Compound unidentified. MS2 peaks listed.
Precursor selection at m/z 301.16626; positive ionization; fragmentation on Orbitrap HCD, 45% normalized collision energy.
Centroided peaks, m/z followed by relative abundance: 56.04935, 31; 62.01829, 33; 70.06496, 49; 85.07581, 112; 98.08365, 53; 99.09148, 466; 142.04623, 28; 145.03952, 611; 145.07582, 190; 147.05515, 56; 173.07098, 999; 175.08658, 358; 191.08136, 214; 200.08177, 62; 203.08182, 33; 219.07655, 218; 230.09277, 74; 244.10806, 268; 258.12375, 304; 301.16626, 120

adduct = [M+H]+
formula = C16H20N4O2
name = 1-ETHYL-3-(4-METHYLPIPERAZINE-1-CARBONYL)-1,2-DIHYDROQUINOXALIN-2-ONE
smiles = CCn1c(=O)c(C(=O)N2CCN(C)CC2)nc2ccccc21
